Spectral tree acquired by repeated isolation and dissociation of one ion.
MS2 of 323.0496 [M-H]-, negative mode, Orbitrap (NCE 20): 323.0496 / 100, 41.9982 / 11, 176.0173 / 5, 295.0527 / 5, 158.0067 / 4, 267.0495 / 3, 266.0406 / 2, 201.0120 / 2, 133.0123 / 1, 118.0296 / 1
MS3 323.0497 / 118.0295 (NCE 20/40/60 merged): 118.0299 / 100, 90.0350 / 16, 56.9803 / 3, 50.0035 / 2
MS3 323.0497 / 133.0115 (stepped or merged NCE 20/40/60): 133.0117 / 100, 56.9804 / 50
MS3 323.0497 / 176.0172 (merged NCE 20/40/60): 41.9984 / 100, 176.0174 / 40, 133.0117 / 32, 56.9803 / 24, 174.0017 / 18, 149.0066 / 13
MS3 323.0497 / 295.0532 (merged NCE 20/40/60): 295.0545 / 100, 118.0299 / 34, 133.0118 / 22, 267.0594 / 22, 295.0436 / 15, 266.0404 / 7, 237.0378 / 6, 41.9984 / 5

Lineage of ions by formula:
C17H11N2O3S-, minus C10H7NO2S gives C7H4NO-
C17H11N2O3S-, minus C9H6N2O3 gives C8H5S-
C17H11N2O3S-, minus C8H5NO2 gives C9H6NOS-
C17H11N2O3S-, minus CO gives C16H11N2O2S-
FORMULA: C17H12N2O3S
SMILES: O=C(NN=Cc1ccc2c(c1)OCO2)c1csc2ccccc12
